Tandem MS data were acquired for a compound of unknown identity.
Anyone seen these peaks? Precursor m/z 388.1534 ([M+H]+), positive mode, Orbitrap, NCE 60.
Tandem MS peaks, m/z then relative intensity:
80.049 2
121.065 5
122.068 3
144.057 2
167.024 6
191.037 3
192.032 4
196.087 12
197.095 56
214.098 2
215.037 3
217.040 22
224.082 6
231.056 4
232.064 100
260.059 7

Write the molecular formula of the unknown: C19H22ClN5O2
Candidate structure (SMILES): Cc1cc(C)nc(Nc2ccc(Cl)c(C(=O)N(C)C3CCN(C)C3=O)c2)n1
